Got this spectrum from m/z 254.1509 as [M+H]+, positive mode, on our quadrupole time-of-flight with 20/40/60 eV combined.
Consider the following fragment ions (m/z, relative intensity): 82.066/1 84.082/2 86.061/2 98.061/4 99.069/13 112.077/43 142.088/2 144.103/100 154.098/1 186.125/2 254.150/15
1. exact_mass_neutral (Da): 253.1426
2. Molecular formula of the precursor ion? C12H20N3O3+
3. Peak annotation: 144.103 C7H14NO2+, 112.077 C6H10NO+, 99.069 C5H9NO+, 98.061 C5H8NO+
4. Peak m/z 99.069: C5H9NO+
5. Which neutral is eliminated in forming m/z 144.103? C5H6N2O
6. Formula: C12H19N3O3
7. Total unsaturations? 5
8. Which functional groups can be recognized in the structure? methoxy, tertiary amine, morpholine
9. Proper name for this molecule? 4-[(5-cyclopropyl-1,2,4-oxadiazol-3-yl)methyl]-2-(methoxymethyl)morpholine
10. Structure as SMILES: COCC1CN(Cc2noc(C3CC3)n2)CCO1
